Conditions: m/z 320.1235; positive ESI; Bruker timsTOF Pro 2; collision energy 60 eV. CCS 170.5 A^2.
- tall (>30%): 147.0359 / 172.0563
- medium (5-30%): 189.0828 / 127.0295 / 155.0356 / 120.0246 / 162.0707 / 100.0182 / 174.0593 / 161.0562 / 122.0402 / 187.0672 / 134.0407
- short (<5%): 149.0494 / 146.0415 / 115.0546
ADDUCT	[M+H]+
FORMULA	C16H18FN3OS
SMILES	c1cc(F)c(C#N)c(N2CCCC2C(=O)N2CCSCC2)c1
NAME	2-fluoro-6-[2-(thiomorpholine-4-carbonyl)pyrrolidin-1-yl]benzonitrile
